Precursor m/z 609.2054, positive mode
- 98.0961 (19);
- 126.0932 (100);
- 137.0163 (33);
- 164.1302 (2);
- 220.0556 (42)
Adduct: [2M+H]+
Formula: C14H16N4O2S
Fragments: 137.0163 C6H5N2S+, 126.0932 C7H12NO+, 98.0961 C6H12N+
Smiles: CC(CN1CCCC1=O)NC(=O)c1nc2cccnc2s1
Instrument: Bruker timsTOF Pro 2
Collision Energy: 60 eV
Ccs: 232.1
